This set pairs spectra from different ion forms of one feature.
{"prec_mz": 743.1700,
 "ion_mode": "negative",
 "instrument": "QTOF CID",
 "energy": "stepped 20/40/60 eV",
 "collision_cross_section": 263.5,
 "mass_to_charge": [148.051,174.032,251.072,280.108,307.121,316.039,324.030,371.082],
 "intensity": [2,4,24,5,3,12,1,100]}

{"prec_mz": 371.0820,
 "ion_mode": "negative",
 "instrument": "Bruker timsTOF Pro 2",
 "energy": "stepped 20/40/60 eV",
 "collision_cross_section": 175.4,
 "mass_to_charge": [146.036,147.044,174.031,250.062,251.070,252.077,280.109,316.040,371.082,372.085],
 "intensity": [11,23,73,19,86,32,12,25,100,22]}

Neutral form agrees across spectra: 372.0886 from 743.1700 as [2M-H]-; 372.0893 from 371.0820 as [M-H]-.
1. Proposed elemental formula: C17H16N4O4S
2. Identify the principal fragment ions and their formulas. from the [M-H]- precursor, 316.040 C14H10N3O4S-, 250.062 C14H8N3O2-, 174.031 C8H4N3O2-, 146.036 C7H4N3O-
3. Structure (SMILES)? O=C(Nc1ccc2[nH]c(=O)[nH]c2c1)c1cccc(S(=O)(=O)NC2CC2)c1
